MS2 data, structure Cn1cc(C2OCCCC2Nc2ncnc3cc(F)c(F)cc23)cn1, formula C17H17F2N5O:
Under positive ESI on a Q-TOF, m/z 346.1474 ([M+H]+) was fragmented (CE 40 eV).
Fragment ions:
strong (30-100%):
182.053 [C8H6F2N3+] / 165.103 [C9H13N2O+] / 137.072 [C7H9N2O+] / 95.061 [C5H7N2+]
medium (5-30%):
261.097 / 165.026 [C8H3F2N2+] / 135.092 [C8H11N2+] / 123.056 [C6H7N2O+] / 109.077 [C6H9N2+] / 83.061 [C4H7N2+]
weak (0-5%):
264.096 [C13H12F2N3O+] / 234.084 [C12H10F2N3+] / 220.069 [C11H8F2N3+] / 147.092 / 124.076 [C7H10NO+] / 121.077 / 109.040 [C5H5N2O+] / 83.050 [C5H7O+]
Ion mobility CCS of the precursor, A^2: 179.2
